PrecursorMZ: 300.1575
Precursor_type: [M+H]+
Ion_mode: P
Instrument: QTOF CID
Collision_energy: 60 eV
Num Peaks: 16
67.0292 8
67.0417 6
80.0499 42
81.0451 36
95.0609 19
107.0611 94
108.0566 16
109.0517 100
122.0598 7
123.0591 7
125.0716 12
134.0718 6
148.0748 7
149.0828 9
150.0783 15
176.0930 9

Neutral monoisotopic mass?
299.1495
Which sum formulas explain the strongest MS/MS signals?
107.0611 C6H7N2+; 81.0451 C4H5N2+; 80.0499 C5H6N+
Which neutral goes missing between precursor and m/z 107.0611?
C8H11N5O
From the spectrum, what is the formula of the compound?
C14H17N7O
Functional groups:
aniline nitrogen; morpholine; pyrazole; pyrimidine
Report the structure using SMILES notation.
Cc1cc(N2CCOC(Cn3cccn3)C2)n2ncnc2n1
